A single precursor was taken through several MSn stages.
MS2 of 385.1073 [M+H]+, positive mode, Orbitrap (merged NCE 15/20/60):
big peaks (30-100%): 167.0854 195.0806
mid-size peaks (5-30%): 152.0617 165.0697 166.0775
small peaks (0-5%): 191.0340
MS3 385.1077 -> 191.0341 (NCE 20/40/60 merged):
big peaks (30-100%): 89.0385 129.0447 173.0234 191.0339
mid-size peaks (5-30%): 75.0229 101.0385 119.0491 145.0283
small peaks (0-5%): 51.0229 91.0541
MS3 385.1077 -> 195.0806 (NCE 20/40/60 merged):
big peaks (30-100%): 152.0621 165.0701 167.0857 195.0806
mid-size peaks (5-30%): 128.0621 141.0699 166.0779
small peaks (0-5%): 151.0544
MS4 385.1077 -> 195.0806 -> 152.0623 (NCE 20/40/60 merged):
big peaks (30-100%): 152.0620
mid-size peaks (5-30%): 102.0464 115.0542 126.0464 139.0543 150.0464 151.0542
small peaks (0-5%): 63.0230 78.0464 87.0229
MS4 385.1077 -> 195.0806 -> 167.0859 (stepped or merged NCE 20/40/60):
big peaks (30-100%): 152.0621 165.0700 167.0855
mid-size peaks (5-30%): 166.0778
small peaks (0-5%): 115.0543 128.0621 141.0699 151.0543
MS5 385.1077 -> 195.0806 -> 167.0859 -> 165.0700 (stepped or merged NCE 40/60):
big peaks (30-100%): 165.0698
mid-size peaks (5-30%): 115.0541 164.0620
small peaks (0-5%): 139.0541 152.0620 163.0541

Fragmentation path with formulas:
C24H17O5+ -(C14H10O)-> C10H7O4+
C24H17O5+ -(C10H6O4)-> C14H11O+ -(C2H3O)-> C12H8+
C24H17O5+ -(C10H6O4)-> C14H11O+ -(CO)-> C13H11+ -(H2)-> C13H9+
1. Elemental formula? C24H16O5
2. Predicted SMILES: O=C(OC(C(=O)c1ccccc1)c1ccccc1)c1cc2ccccc2oc1=O
